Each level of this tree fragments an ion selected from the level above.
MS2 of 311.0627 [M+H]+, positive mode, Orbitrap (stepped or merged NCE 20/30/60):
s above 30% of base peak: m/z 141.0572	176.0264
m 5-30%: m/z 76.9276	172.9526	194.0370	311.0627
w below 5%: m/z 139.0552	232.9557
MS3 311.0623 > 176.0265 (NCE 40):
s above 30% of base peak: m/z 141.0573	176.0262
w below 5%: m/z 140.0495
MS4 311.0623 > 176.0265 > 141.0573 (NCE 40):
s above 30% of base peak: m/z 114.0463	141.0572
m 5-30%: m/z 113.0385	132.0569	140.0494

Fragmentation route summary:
C14H16ClN2O2S+ -(C4H9NO2S)-> C10H7ClN+ -(Cl)-> C10H7N+
{"formula": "C14H15ClN2O2S", "smiles": "N(Cc1ccc(Cl)c2cccnc12)C1CCS(=O)(=O)C1", "name": "3-{[(5-chloroquinolin-8-yl)methyl]amino}-1lambda6-thiolane-1,1-dione"}
